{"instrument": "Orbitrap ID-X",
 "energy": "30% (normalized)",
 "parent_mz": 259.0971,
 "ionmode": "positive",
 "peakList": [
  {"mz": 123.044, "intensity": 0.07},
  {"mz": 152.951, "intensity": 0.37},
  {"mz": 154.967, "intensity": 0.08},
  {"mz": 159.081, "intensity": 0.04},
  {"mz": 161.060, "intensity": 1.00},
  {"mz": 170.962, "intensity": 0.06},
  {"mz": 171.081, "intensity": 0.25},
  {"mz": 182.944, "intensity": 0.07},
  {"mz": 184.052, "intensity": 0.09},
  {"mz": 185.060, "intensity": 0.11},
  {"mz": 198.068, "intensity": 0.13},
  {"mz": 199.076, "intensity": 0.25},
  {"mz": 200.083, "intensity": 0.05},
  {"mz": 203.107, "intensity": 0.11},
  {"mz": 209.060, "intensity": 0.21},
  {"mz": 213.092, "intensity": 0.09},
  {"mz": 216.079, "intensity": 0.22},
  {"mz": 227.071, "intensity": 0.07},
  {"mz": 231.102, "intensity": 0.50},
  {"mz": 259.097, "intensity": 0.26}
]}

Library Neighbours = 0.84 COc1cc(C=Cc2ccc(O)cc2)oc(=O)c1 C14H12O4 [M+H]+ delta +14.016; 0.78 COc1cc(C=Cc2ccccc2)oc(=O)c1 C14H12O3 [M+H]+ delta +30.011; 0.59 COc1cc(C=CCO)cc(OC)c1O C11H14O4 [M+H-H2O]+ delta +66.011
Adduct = [M+H]+
Neutral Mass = 258.0892
Candidate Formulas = C8H14N6O2S (-0.3 ppm), C9H20Cl2N2O2 (-1.4 ppm), C6H16FN4O4P (+2.0 ppm), C15H14O4 (+2.4 ppm); 12 CHNOPSFCl formulas within 5 ppm
Formula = C15H14O4
Fragments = 231.102 C14H15O3+; 216.079 C13H12O3+; 213.092 C14H13O2+; 209.060 C14H9O2+; 199.076 C13H11O2+; 198.068 C13H10O2+; 185.060 C12H9O2+; 171.081 C12H11O+
Neutral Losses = CO (carbon monoxide) to 231.102
Rdbe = 9
Np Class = Shikimates and Phenylpropanoids / Styrylpyrones
Groups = methoxy, benzene ring
Name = Yangonin
Smiles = COc1ccc(C=Cc2cc(OC)cc(=O)o2)cc1
